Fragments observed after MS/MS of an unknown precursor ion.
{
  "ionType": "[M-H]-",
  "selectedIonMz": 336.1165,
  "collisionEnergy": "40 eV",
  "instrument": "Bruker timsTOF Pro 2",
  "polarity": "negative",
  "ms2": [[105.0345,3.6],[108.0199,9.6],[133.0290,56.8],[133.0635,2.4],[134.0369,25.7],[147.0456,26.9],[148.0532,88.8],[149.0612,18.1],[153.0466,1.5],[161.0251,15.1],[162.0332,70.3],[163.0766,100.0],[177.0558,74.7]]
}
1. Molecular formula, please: C16H17F2N3O3
2. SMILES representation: COc1ccc2c(c1)OCC(C(=O)Nc1cnn(CC(F)F)c1)C2
